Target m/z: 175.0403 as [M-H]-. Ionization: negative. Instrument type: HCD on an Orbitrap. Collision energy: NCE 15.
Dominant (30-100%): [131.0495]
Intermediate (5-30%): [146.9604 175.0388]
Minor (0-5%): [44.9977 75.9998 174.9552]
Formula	C10H8O3
Smiles	Cc1cccc2cc(C(=O)O)oc12
